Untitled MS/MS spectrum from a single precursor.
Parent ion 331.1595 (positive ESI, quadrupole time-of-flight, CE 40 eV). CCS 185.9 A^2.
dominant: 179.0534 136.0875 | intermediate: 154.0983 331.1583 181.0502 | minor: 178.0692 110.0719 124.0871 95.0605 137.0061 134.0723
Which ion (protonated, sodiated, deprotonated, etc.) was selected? [M+H]+
exact_mass_neutral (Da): 330.1514
The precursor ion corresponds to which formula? C17H23N4OS+
Assign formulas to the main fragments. 179.0534 C10H11OS+, 178.0692 C10H12NS+, 136.0875 C7H10N3+
Give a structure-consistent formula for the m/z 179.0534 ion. C10H11OS+
Product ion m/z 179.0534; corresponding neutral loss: C7H12N4
Formula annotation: C17H22N4OS
IHD? 9
Substructures: amide; thiophene
Which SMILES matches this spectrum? c12sc(C(=O)NC3CCc4nnc(C)n4C3)cc1CC(C)CC2
